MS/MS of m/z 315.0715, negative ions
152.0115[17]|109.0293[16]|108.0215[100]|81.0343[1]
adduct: [M-H]-
formula: C13H16O9
fragments: 152.0115 C7H4O4-, 109.0293 C6H5O2-, 108.0215 C6H4O2-
smiles: C(O)C1OC(Oc2ccc(O)c(C(=O)O)c2)C(O)C(O)C1O
instrument: Orbitrap ID-X
collision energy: 60% (normalized)
